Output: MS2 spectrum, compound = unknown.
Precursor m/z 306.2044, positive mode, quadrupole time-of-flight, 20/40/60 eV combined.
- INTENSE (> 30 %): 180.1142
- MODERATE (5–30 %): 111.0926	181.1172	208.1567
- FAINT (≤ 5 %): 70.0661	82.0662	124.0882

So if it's [M+H]+, the molecule itself is 306.2044 - 1.0073 = 305.1971 Da.
13 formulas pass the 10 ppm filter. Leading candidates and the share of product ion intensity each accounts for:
C11H24FN7O2 -1.4 ppm, 94%
C14H23N7O +2.3 ppm, 94%
C12H28N5O2P -3.1 ppm, 94%
Tied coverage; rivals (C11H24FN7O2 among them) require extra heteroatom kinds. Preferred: C14H23N7O, +2.3 ppm, RDBE 7.
Given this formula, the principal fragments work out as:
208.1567 C10H18N5+, loss of C4H6N2O
180.1142 C9H14N3O+, loss of C5H10N4
124.0882 C6H10N3+, loss of C8H14N4O
111.0926 C6H11N2+, loss of C8H13N5O
70.0661 C4H8N+, loss of C10H16N6O; pyrrolinium (proline/pyrrolidine immonium)
Best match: CCCCn1nnnc1CN1CCCC1c1noc(CC)n1 [C14H23N7O]
